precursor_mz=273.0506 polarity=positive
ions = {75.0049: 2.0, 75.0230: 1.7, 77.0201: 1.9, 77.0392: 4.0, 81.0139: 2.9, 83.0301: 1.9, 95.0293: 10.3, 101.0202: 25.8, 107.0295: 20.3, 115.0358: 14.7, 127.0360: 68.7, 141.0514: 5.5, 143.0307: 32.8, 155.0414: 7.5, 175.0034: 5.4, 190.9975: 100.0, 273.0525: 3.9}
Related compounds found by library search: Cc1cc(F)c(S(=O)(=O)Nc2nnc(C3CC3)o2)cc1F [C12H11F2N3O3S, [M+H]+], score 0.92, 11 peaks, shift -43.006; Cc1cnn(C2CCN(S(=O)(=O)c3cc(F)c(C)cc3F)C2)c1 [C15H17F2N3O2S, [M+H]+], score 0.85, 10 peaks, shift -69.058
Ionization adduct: [M+H]+
Formula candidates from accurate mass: C11H10F2N2O2S (+0.8 ppm), C9H12F3O4P (+2.9 ppm), C8H17ClN2O2S2 (+4.9 ppm), C6H13FN4O3S2 (+7.4 ppm); 40 CHNOPSFCl formulas within 10 ppm
Formula: C11H10F2N2O2S
Annotate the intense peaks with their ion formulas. 190.9975 C7H5F2O2S+; 127.0360 C7H5F2+; 107.0295 C7H4F+
Groups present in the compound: nitrile, sulfonamide, benzene ring, aryl fluoride
Any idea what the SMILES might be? Cc1cc(S(=O)(=O)NC2(C#N)CC2)c(F)cc1F
Structure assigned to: N-(1-cyanocyclopropyl)-2,4-difluoro-5-methylbenzene-1-sulfonamide
Which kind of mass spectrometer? Bruker timsTOF Pro 2
CE: stepped 20/40/60 eV
Collision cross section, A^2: 170.9
